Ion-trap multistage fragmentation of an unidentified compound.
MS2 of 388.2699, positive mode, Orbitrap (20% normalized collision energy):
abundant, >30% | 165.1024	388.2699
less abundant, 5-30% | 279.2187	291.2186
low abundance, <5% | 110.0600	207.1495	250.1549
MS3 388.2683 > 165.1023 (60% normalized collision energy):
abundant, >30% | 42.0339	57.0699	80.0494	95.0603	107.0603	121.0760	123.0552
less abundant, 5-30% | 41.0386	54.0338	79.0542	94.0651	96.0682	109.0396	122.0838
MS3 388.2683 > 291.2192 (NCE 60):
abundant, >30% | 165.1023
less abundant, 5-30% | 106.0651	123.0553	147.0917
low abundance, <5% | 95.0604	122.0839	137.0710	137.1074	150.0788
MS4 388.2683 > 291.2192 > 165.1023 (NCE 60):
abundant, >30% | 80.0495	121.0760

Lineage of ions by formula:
C21H34N5O2+ -(C12H21N3O)-> C9H13N2O+
C21H34N5O2+ -(C5H7NO)-> C16H27N4O+ -(C7H14N2)-> C9H13N2O+
ADDUCT: [M+H]+
FORMULA: C21H33N5O2
SMILES: CC(C)(C)c1nn(C)cc1C(=O)NCC1CCN(Cc2nc(C)c(C)o2)CC1
